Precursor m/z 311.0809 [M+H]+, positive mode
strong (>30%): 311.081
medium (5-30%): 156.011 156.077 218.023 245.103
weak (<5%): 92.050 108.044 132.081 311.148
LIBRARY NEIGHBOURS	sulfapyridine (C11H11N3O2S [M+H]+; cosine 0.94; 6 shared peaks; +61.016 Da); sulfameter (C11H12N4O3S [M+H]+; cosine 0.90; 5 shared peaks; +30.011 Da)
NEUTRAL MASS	310.0736
FORMULA	C12H14N4O4S
SMILES	COc1cc(NS(=O)(=O)c2ccc(N)cc2)nc(OC)n1
NAME	sulfadimethoxine
INSTRUMENT	Orbitrap ID-X
COLLISION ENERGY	20% (normalized)
